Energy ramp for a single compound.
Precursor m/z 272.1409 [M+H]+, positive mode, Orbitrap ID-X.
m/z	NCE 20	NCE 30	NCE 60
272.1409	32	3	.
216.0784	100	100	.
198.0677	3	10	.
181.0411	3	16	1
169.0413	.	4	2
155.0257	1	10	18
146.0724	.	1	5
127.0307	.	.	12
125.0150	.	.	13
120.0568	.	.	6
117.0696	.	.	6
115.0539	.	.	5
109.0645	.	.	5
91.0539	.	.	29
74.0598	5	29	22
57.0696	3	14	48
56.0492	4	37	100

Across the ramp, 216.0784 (C10H15ClNO2+) is the base peak at the low end and 56.0492 (C3H6N+) at the high end.
Give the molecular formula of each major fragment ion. 216.0784 C10H15ClNO2+; 198.0677 C10H13ClNO+; 181.0411 C10H10ClO+; 155.0257 C8H8ClO+; 127.0307 C7H8Cl+; 125.0150 C7H6Cl+; 91.0539 C7H7+; 74.0598 C3H8NO+. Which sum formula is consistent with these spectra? C14H22ClNO2. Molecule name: Bupranolol. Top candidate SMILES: Cc1ccc(Cl)c(OCC(O)CNC(C)(C)C)c1.
